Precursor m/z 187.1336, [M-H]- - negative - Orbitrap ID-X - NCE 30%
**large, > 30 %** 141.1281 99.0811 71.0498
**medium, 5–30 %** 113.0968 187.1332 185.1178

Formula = C10H20O3
Smiles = CCCCCC(O)CCCC(=O)O
Name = 5-hydroxydecanoic acid
